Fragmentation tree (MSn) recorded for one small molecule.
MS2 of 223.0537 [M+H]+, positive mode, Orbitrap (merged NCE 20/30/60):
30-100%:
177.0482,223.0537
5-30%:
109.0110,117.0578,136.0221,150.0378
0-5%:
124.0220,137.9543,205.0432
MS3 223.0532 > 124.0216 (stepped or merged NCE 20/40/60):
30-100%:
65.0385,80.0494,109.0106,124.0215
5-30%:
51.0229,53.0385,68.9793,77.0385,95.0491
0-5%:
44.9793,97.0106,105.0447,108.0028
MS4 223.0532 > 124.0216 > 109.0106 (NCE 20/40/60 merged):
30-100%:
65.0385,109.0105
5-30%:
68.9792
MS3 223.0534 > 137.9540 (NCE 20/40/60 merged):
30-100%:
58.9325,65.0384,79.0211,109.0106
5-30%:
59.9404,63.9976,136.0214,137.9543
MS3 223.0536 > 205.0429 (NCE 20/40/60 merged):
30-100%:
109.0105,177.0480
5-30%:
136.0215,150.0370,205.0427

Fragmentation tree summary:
C10H11N2O2S+ -(H2O)-> C10H9N2OS+
Give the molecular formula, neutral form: C10H10N2O2S
Which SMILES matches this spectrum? Cc1nc(-c2cc(C(=O)O)n(C)c2)cs1
